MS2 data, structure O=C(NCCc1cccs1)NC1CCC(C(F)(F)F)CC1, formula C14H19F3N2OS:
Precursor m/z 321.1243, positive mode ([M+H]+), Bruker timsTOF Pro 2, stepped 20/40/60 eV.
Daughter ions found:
321.1245;8% 211.1058;7% 131.0672;3% 128.0533;31% 113.0230;5% 111.0267;100% 99.0265;3% 77.0386;8% 67.0542;3%
Ion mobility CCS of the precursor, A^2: 172.5
